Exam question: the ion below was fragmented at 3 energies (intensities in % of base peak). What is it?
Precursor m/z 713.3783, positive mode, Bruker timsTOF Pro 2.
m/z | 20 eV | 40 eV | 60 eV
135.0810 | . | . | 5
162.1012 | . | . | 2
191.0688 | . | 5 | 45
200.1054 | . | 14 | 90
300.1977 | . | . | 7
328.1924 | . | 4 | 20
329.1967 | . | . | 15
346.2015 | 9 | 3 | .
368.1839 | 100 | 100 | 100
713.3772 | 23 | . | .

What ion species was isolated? [2M+Na]+. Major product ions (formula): 368.1839 C20H27NNaO4+, 328.1924 C20H26NO3+, 200.1054 C11H15NNaO+, 191.0688 C9H12NaO3+. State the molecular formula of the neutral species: C20H27NO4. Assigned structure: COc1ccc2c(c1)N(C(=O)CC1(C(=O)O)CCCCC1)CCCC2.
